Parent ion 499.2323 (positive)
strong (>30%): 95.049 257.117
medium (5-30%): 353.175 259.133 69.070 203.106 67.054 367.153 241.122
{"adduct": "[M+H]+", "formula": "C28H34O8", "class": "Dihydrofurans", "smiles": "CC=CC=CC(O)=C1C(=O)C2(C)C(=O)C(C)(O)C1C(C1(C)OC(=O)C(C)=C1O)C2C(=O)CCC=CC", "name": "Dihydrotrichotetronine", "instrument": "Orbitrap ID-X", "collision_energy": "NCE 30"}
